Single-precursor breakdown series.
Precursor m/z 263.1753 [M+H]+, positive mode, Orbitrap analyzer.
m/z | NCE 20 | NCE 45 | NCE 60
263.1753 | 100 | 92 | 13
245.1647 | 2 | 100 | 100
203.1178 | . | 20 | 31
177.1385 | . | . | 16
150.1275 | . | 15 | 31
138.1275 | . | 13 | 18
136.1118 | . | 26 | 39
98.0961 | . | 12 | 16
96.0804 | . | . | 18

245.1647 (C15H21N2O+) becomes the base peak at high energy, while 263.1753 (C15H23N2O2+) holds that role at low energy.
Question: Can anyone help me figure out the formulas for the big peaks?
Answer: 245.1647 C15H21N2O+; 203.1178 C12H15N2O+; 177.1385 C11H17N2+; 150.1275 C10H16N+; 138.1275 C9H16N+; 136.1118 C9H14N+; 98.0961 C6H12N+; 96.0804 C6H10N+
Question: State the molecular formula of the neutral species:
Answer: C15H22N2O2
Question: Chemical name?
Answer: Oxysophocarpine
Question: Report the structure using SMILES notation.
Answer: O=C1C=CCC2C3CCC[N+]4([O-])CCCC(CN12)C34
